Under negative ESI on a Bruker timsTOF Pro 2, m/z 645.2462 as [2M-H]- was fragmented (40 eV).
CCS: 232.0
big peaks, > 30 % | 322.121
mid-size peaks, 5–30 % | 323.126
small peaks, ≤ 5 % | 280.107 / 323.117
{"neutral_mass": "323.1270", "formula": "C18H17N3O3", "fragments": "322.121 C18H16N3O3-"}
